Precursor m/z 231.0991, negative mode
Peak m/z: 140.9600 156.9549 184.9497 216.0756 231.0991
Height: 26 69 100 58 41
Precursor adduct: [M-H]-
Empirical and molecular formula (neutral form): C10H12N6O
Which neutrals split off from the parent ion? CH3 (a methyl radical) to 216.0756
Structural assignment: COc1ccc(N=Nc2c(N)n[nH]c2N)cc1
Instrument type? Orbitrap ID-X
CE: merged NCE 15/20/60
